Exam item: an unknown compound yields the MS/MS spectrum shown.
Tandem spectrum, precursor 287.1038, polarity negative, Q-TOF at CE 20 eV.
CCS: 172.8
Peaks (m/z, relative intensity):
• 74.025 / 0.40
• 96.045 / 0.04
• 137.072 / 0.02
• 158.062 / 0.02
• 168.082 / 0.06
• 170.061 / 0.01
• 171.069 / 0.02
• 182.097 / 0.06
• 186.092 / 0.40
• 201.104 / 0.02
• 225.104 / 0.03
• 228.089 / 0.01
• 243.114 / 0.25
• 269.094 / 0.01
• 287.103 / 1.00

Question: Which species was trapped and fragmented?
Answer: [M-H]-
Question: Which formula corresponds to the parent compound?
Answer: C15H16N2O4
Question: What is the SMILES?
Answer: Cc1nc(CCC(=O)NCC(=O)O)oc1-c1ccccc1
Question: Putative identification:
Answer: 2-[3-(4-methyl-5-phenyl-1,3-oxazol-2-yl)propanamido]acetic acid
